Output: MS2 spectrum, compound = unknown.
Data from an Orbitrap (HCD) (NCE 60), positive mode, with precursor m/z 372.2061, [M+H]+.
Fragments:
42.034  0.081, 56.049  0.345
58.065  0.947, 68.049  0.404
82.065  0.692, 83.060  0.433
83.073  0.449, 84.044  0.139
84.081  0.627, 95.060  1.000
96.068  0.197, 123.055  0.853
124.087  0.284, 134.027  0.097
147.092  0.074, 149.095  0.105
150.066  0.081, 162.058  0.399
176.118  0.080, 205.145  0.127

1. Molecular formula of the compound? C16H29N5O3S
2. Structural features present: amide; tertiary amine; sulfonamide; piperidine; imidazole
3. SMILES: CCN(C1CCN(C(=O)C(c2cncn2C)N(C)C)CC1)S(C)(=O)=O
